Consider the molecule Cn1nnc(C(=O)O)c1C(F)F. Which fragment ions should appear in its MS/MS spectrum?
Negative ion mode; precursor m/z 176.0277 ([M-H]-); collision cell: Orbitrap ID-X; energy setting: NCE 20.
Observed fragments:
intense, > 30 %: [132.0373 [C4H4F2N3-]]
moderate, 5–30 %: [40.0189, 57.0141, 64.0188, 69.0015, 75.0047, 89.0078, 112.0312 [C4H3FN3-]]
faint, ≤ 5 %: [50.0031, 92.0313, 176.0272 [C5H4F2N3O2-]]
